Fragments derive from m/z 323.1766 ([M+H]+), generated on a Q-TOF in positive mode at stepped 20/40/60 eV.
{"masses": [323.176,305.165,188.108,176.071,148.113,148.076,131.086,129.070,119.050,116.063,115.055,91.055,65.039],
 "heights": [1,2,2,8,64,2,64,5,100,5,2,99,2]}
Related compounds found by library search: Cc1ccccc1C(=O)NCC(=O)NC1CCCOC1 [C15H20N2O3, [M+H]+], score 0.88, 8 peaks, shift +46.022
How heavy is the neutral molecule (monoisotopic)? 322.1681
Formula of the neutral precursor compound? C20H22N2O2
Fragmentation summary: 176.071 C10H10NO2+; 148.113 C10H14N+; 131.086 C10H11+; 129.070 C10H9+; 119.050 C8H7O+; 116.063 C9H8+; 91.055 C7H7+
Annotated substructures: amide; benzene ring
Predicted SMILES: Cc1ccccc1C(=O)NCC(=O)N1CC(Cc2ccccc2)C1
